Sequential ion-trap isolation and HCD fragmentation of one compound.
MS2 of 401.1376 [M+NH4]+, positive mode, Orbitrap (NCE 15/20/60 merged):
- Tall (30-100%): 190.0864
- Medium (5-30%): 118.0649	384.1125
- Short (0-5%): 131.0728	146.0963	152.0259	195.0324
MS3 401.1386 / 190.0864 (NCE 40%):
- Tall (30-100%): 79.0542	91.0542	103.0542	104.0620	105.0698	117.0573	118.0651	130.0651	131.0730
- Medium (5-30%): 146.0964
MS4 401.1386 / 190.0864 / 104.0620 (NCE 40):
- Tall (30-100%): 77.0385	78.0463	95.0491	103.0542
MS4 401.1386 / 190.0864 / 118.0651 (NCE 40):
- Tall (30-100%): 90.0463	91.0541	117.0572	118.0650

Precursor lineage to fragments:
C20H22ClN4O3+, minus C9H10ClN3O gives C11H12NO2+, minus C3H4NO2 gives C8H8+
C20H22ClN4O3+, minus C9H10ClN3O gives C11H12NO2+, minus C3H4O2 gives C8H8N+
Formula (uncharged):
C20H18ClN3O3
Structure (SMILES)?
CC(NC(=O)c1cc2cc(Cl)ccc2[nH]1)c1cccc(N2CCOC2=O)c1
